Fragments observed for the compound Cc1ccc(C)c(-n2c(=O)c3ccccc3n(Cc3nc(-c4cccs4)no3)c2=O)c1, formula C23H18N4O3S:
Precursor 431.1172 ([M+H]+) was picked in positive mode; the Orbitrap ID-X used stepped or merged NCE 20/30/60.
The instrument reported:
peak	mz	RelativeIntensity
1	95.0490	5
2	104.0493	6
3	105.0334	5
4	132.0442	100
5	150.0546	28
6	279.1124	20
7	307.1073	28
